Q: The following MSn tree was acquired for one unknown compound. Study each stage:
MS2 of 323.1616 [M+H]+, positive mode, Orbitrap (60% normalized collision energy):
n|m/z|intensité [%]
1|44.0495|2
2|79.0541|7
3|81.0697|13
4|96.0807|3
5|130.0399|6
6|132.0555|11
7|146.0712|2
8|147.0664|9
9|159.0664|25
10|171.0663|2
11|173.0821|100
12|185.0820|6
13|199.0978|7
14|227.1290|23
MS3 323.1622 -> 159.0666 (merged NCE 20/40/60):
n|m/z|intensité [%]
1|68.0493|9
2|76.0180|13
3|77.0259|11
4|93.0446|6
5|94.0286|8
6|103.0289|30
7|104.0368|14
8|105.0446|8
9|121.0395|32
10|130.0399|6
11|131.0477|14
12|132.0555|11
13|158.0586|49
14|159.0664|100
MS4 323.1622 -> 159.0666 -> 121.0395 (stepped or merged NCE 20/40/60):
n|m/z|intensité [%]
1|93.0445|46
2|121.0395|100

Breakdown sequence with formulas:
C17H19N6O+ -(C9H12N2O)-> C8H7N4+
- Formula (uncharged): C17H18N6O
- 2D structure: c1cnc(OCC2CCCN(c3ncnc4ncccc34)C2)nc1
